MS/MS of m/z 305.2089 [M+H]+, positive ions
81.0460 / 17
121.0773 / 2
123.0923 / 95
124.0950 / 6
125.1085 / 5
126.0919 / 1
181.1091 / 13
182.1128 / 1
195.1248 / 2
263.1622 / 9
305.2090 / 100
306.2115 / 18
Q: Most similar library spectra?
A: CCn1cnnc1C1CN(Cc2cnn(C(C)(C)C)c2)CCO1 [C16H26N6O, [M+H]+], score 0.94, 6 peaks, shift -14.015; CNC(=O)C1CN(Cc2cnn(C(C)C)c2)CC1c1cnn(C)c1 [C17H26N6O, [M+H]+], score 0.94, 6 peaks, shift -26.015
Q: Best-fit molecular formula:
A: C15H24N6O
Q: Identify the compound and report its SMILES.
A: COC1CN(Cc2ccnn2C(C)C)CC1c1cn(C)nn1
Q: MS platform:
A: Bruker timsTOF Pro 2
Q: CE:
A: 20 eV
Q: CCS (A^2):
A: 172.9
